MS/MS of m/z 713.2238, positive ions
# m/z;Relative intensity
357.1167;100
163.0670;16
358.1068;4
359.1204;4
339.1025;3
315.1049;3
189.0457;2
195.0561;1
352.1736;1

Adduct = [2M+H]+
Formula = C18H14F2N4O2
Fragments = 163.0670 C9H8FN2+
Smiles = CC(=O)Nc1cc(NC(=O)c2cnn(-c3ccccc3F)c2)ccc1F
Instrument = Bruker timsTOF Pro 2
Collision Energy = 40 eV
Ccs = 252.0
